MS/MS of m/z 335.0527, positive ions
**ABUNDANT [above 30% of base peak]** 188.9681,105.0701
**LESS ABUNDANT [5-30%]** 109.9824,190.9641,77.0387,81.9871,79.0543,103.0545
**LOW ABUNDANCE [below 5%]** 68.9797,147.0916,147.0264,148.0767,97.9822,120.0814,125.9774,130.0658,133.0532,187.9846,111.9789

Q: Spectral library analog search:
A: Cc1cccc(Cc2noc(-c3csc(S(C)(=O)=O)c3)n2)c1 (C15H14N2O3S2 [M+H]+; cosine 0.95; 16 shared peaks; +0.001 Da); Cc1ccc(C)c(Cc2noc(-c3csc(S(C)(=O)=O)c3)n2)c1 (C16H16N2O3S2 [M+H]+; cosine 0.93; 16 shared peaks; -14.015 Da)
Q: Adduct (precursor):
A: [M+H]+
Q: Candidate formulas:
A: C15H14N2O3S2 (+2.5 ppm), C14H19ClO3S2 (-3.0 ppm), C7H13ClF2N6O3S (+8.3 ppm); 114 CHNOPSFCl formulas within 10 ppm
Q: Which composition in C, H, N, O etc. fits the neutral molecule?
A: C15H14N2O3S2
Q: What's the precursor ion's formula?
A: C15H15N2O3S2+
Q: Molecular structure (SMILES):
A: Cc1ccccc1Cc1noc(-c2csc(S(C)(=O)=O)c2)n1
Q: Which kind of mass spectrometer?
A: Bruker timsTOF Pro 2
Q: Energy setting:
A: 40 eV
Q: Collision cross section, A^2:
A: 177.8
